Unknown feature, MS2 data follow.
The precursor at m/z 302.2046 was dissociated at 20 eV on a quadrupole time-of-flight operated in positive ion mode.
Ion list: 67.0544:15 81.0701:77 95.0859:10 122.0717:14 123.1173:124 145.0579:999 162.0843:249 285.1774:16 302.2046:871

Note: [M+H]+ assumed; M = 302.2046 - 1.0073 = 301.1973 Da.
Mass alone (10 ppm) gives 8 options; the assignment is C15H25F2N3O, error +2.5 ppm, RDBE 4.
The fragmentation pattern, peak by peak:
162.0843 C6H10F2N3+, loss of C9H16O
145.0579 C6H7F2N2+, loss of C9H19NO
123.1173 C9H15+, loss of C6H11F2N3O
81.0701 C6H9+, loss of C9H17F2N3O
Bond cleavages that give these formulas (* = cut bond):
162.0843 *NCc1cn(C)nc1C(F)F
145.0579 *Cc1cn(C)nc1C(F)F
123.1173 *CC1(C(*)C(C)C)CCC1
What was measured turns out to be CC(C)C(NCc1cn(C)nc1C(F)F)C1(CO)CCC1, i.e. C15H25F2N3O.
